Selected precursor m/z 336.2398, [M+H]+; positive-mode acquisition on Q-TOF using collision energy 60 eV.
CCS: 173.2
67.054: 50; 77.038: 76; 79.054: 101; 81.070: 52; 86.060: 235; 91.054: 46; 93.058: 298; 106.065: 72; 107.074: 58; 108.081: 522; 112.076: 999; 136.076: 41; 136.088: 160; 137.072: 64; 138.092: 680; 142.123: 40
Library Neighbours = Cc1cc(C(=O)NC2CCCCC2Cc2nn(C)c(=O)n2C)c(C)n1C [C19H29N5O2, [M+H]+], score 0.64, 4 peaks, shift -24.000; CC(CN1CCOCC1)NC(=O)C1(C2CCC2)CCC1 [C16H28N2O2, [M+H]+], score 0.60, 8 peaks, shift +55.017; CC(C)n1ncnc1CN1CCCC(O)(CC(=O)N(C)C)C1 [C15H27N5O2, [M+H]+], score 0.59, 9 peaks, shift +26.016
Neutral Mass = 335.2321
Formula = C17H29N5O2
Fragments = 138.092 C8H12NO+; 112.076 C6H10NO+; 108.081 C7H10N+; 93.058 C6H7N+; 86.060 C4H8NO+
Smiles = CN(CCN1CCOC(C)(C)C1)C(=O)C1CCc2nnn(C)c2C1
Name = N-[2-(2,2-dimethylmorpholin-4-yl)ethyl]-N,1-dimethyl-4,5,6,7-tetrahydro-1H-1,2,3-benzotriazole-6-carboxamide
